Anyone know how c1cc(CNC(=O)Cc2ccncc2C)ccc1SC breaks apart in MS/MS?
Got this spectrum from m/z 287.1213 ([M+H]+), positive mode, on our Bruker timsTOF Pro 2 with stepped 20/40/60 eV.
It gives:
strong (>30%): 108.0814 137.0427 287.1224
medium (5-30%): 106.0658 107.0734 121.0113 122.0191 134.0608
weak (<5%): 78.0472 92.0502 93.0578
CCS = 175.2
